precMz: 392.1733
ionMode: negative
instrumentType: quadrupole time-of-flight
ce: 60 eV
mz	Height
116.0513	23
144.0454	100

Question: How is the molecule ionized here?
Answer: [M-H]-
Question: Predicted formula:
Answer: C21H23N5O3
Question: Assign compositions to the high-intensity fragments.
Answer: 144.0454 C9H6NO-; 116.0513 C8H6N-
Question: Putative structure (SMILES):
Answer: Cc1c(C2C(CNC(=O)c3cccc4ccc(O)nc34)CC(=O)N2C)cnn1C
